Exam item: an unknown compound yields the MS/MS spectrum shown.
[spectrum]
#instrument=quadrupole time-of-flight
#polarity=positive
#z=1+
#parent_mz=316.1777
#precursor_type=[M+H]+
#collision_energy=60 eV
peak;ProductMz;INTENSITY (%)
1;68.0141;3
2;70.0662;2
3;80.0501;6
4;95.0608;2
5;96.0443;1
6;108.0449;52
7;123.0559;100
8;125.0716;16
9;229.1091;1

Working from [M+H]+: M = 316.1777 - 1.0073 = 315.1704 Da.
Of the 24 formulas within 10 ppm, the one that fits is C16H21N5O2 (+2.9 ppm, RDBE 9).
What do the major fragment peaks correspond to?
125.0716 C6H9N2O+, loss of C10H13N3O
123.0559 C6H7N2O+, loss of C10H15N3O
108.0449 C6H6NO+, loss of C10H16N4O
80.0501 C5H6N+, loss of C11H16N4O2
Spectrum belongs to 3,4-dimethyl-N-{[4-(pyrrolidin-3-yloxy)pyridin-2-yl]methyl}-1H-pyrazole-5-carboxamide (C16H21N5O2); structure given as Cc1n[nH]c(C(=O)NCc2cc(OC3CCNC3)ccn2)c1C.
Stereo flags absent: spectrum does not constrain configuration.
